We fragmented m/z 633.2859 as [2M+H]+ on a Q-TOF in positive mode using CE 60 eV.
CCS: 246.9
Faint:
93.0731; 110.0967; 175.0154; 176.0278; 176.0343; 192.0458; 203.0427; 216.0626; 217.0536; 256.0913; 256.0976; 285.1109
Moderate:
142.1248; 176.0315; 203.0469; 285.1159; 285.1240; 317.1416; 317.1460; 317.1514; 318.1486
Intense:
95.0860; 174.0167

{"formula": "C15H19F3N2O2", "precursor_ion": "C30H39F6N4O4+", "groups": "amide, methoxy, pyridine, piperidine, trifluoromethyl", "smiles": "COCC1(C)CCN(C(=O)c2ccc(C(F)(F)F)nc2)CC1"}
